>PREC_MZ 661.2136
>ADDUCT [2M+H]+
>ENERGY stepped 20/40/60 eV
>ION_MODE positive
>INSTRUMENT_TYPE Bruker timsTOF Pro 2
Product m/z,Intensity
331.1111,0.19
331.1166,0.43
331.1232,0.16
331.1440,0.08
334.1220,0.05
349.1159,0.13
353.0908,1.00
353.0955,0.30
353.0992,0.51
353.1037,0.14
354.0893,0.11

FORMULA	C17H18N2O3S
